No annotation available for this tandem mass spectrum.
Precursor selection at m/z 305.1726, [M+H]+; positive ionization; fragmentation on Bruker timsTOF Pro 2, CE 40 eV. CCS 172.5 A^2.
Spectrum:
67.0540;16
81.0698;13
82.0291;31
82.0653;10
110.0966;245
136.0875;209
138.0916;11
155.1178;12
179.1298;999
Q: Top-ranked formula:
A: C14H20N6O2
Q: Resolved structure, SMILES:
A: n1cncn1CC1CCCN(CC(=O)Nc2cc(C)no2)C1
